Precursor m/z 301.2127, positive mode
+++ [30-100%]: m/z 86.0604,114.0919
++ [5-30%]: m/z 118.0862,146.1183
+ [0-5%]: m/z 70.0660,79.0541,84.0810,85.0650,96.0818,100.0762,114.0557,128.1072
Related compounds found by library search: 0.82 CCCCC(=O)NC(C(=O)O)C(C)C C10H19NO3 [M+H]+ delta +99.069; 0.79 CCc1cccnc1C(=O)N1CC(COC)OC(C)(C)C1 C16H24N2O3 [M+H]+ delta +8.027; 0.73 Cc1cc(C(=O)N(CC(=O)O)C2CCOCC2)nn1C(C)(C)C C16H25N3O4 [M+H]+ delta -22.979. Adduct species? [M+H]+. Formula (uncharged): C15H28N2O4. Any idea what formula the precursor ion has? C15H29N2O4+. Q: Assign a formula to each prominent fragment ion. 146.1183 C7H16NO2+; 118.0862 C5H12NO2+; 114.0919 C6H12NO+; 86.0604 C4H8NO+; 85.0650 C5H9O+. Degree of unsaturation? 3. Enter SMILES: COCCC1COCCN1C(=O)C(C)NC(=O)C(C)(C)C. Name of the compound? N-{1-[3-(2-methoxyethyl)morpholin-4-yl]-1-oxopropan-2-yl}-2,2-dimethylpropanamide. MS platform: Bruker timsTOF Pro 2. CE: 60 eV. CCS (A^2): 169.6.
